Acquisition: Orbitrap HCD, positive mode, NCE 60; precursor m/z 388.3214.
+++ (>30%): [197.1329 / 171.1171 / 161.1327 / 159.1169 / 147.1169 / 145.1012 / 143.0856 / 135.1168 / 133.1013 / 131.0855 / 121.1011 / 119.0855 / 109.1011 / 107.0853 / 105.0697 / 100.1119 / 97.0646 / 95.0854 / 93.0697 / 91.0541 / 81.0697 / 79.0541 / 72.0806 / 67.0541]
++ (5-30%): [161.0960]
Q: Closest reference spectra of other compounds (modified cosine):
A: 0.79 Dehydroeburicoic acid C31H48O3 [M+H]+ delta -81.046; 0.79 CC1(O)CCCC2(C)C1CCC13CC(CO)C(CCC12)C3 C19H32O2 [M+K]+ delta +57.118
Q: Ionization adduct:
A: [M+H]+
Q: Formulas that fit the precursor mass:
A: C18H41N7S (-0.8 ppm), C25H41NO2 (+1.0 ppm), C20H42ClN5 (+3.2 ppm); 5 CHNOPSFCl formulas within 5 ppm
Q: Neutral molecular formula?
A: C25H41NO2
Q: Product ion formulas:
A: 119.0855 C9H11+; 100.1119 C6H14N+; 97.0646 C6H9O+
Q: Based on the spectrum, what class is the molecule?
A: Steroids and steroid derivatives / Androstane steroids
Q: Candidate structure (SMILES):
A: CCN(CC)CCOC1CCC2(C)C(=CCC3C4CCC(=O)C4(C)CCC32)C1
